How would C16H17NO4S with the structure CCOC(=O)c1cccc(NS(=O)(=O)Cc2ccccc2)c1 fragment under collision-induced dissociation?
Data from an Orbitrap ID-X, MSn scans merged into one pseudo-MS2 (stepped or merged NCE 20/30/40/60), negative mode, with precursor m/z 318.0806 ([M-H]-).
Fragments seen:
dominant [over 30%]: m/z 93.035 [C6H5O-]; 163.063 [C9H9NO2-]; 318.080 [C16H16NO4S-]
intermediate [5 to 30%]: m/z 78.035; 79.957 [O3S-]; 89.027 [C6H3N-]; 90.035 [C6H4N-]; 91.043 [C6H5N-]; 92.027 [C6H4O-]; 137.024; 162.056 [C9H8NO2-]; 165.056; 179.059; 227.025 [C9H9NO4S-]
minor [up to 5%]: m/z 136.017; 150.020
